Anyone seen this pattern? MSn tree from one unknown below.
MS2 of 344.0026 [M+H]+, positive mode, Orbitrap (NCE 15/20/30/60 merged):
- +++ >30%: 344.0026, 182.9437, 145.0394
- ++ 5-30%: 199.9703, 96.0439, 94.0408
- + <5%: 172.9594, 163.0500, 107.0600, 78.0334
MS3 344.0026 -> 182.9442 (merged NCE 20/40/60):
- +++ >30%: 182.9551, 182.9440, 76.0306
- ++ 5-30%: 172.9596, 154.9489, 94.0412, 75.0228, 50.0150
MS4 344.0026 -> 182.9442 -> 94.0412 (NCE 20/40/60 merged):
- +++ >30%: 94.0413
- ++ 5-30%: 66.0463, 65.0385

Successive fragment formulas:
C15H11BrN3O2+ -(C8H7N3O)-> C7H4BrO+
{"formula": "C15H10BrN3O2", "smiles": "O=C(Nc1cc(-c2ccccn2)no1)c1ccccc1Br", "name": "2-BROMO-N-[3-(PYRIDIN-2-YL)-1,2-OXAZOL-5-YL]BENZAMIDE"}
